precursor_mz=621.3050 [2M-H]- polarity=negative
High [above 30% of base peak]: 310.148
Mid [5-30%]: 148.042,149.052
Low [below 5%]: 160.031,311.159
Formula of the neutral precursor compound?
C17H18FN5
How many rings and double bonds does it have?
11
Anyone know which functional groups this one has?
tertiary amine; benzene ring; imidazole; pyrimidine; aryl fluoride
Assigned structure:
CCc1ncc2c(n1)CN(Cc1nc3c(F)cccc3[nH]1)CC2
Instrument:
Bruker timsTOF Pro 2
CE:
20/40/60 eV combined
